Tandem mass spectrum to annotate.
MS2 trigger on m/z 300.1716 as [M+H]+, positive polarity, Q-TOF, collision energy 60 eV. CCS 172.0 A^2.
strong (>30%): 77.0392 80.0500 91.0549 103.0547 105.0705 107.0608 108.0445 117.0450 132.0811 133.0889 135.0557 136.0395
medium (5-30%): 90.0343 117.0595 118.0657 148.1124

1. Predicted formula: C17H21N3O2
2. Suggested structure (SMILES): Cc1ccc(C(=O)NC(CN(C)C)c2ccccc2)c(=O)[nH]1
